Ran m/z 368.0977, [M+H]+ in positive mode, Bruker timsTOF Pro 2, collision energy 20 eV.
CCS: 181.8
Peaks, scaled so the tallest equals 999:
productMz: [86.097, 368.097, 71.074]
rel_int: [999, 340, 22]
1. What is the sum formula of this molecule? C16H22BrN3O2
2. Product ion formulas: 86.097 C5H12N+
3. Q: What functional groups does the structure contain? amide, lactam, tertiary amine, benzene ring, piperazine, aryl bromide
4. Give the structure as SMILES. CCC(C(=O)N1CCNC(=O)C1c1ccc(Br)cc1)N(C)C
5. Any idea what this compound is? 3-(4-bromophenyl)-4-[2-(dimethylamino)butanoyl]piperazin-2-one
